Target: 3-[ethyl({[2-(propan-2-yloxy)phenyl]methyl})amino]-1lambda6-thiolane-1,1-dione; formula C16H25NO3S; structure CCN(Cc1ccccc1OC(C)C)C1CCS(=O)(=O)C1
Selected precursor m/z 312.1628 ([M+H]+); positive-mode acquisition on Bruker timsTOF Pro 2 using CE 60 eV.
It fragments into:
mz_values = [77.0395, 79.0554, 91.0549, 107.0499];
intensity_values = [0.48, 0.26, 0.05, 1.00];
